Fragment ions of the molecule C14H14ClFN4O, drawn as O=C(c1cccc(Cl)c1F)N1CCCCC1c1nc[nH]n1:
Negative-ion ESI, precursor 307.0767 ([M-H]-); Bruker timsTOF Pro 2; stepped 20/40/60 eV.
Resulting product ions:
# major (>30%)
260.060	287.070
# moderate (5-30%)
107.048	177.079
# minor (<5%)
128.991	134.072	307.076
